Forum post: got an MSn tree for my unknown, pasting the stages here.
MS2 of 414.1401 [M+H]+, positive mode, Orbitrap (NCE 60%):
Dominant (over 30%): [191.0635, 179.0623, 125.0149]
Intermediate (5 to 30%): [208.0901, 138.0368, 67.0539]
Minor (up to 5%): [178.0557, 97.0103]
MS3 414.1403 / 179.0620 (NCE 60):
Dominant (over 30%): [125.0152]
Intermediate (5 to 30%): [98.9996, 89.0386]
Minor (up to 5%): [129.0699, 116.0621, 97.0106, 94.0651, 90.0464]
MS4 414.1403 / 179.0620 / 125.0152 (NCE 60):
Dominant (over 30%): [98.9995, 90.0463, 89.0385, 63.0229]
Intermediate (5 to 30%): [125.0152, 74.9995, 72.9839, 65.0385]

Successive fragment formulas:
C22H25ClN3OS+, minus C11H13N3OS gives C11H12Cl+, minus C4H6 gives C7H6Cl+
Based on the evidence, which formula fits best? C22H24ClN3OS. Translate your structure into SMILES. Cn1cc(-c2cccs2)nc1CCNC(=O)C1(c2ccc(Cl)cc2)CCCC1.
